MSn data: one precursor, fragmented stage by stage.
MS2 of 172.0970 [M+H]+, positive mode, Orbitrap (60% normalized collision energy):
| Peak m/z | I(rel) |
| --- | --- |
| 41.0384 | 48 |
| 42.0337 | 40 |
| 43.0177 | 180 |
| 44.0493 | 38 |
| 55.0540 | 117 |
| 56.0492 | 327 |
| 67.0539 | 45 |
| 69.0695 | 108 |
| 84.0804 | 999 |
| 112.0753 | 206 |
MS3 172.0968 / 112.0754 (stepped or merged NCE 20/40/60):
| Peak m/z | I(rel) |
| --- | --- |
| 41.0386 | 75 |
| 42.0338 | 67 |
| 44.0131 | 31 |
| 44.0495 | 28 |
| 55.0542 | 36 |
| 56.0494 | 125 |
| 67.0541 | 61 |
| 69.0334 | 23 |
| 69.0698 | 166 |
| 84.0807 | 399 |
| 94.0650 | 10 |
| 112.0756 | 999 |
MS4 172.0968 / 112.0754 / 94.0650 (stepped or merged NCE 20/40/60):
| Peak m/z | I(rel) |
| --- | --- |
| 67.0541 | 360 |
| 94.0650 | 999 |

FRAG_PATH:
C8H14NO3+, minus C2H4O2 gives C6H10NO+, minus H2O gives C6H8N+
What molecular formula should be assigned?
C8H13NO3
Enter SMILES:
CC(=O)N1CCCC(C(=O)O)C1
